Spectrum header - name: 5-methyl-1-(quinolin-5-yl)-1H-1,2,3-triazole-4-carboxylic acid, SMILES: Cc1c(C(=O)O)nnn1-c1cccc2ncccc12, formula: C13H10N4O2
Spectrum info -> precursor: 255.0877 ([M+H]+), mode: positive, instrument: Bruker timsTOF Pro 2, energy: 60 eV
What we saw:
strong (>30%): 128.0496 [C9H6N+] 127.0555 77.0383 [C6H5+] 179.0608 180.0649 101.0390 126.0448 181.0760
Ion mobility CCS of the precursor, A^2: 241.0
